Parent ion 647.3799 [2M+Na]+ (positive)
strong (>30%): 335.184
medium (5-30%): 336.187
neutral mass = 312.1950
formula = C18H24N4O
fragments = 335.184 C18H24N4NaO+
instrument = Bruker timsTOF Pro 2
collision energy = 20 eV
ccs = 258.0
